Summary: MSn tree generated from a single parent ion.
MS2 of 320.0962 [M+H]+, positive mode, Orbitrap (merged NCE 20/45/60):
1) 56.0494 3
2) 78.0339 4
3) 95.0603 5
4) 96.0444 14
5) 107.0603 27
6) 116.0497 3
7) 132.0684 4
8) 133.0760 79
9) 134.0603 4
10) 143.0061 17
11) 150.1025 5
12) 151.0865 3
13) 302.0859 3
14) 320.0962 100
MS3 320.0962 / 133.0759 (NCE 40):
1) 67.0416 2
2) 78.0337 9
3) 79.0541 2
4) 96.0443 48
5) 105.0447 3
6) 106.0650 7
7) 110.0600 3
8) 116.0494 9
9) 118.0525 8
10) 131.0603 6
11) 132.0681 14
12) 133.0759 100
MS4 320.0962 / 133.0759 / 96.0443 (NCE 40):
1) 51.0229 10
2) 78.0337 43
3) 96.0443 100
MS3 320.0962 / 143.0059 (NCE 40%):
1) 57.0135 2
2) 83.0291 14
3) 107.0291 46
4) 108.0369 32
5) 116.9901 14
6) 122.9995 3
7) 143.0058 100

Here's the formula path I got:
C16H16ClFN3O+, minus C8H7ClFNO gives C8H9N2+
C16H16ClFN3O+, minus C9H11N3O gives C7H5ClF+
{"formula": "C16H15ClFN3O", "smiles": "O=C(Cc1c(F)cccc1Cl)NC1CN(c2ccccn2)C1", "name": "2-(2-chloro-6-fluorophenyl)-N-[1-(pyridin-2-yl)azetidin-3-yl]acetamide"}
